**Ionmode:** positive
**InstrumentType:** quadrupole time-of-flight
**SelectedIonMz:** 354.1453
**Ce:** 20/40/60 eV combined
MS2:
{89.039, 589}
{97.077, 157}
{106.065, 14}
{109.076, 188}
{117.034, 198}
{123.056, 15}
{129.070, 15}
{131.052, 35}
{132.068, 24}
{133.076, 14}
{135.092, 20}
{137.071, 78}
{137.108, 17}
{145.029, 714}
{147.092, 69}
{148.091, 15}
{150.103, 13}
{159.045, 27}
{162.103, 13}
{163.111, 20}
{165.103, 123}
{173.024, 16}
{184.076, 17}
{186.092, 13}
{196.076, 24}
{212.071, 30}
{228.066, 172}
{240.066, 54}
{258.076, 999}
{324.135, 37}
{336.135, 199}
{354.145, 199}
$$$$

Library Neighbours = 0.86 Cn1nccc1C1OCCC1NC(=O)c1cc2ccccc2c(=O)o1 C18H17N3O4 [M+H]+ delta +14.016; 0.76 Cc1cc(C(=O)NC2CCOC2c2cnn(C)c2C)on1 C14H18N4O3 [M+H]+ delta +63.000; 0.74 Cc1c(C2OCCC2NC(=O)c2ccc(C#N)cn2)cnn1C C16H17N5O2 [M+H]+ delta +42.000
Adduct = [M+H]+
Candidate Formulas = C10H21FN7O4P (+1.0 ppm), C19H19N3O4 (+1.3 ppm), C16H20FN3O5 (-1.9 ppm), C11H21ClF5N5 (-7.2 ppm); 67 CHNOPSFCl formulas within 10 ppm
Formula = C19H19N3O4
Fragments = 336.135 C19H18N3O3+, 258.076 C14H12NO4+, 145.029 C9H5O2+
Rdbe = 12
Smiles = Cc1c(C2OCCC2NC(=O)c2cc3ccccc3c(=O)o2)cnn1C
Name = N-[(2R,3S)-2-(1,5-dimethyl-1H-pyrazol-4-yl)oxolan-3-yl]-1-oxo-1H-isochromene-3-carboxamide
